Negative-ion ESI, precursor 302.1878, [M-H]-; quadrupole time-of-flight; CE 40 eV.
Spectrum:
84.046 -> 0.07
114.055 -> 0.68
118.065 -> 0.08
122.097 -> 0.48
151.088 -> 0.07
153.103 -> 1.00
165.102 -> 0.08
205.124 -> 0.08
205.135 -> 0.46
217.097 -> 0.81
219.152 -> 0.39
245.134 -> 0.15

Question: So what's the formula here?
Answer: C17H25N3O2
Question: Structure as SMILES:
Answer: CC(C)Cc1c[nH]c(C(=O)N2CCCC2C(=O)NC2CC2)c1
